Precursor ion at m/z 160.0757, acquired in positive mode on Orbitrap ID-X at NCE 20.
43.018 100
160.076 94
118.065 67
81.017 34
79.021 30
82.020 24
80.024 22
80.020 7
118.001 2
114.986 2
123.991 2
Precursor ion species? [M+H]+
Possible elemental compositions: C10H9NO (+0.1 ppm)
Which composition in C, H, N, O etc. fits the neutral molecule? C10H9NO
Output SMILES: CC(=O)c1c[nH]c2ccccc12
Compound: 3-Acetylindole
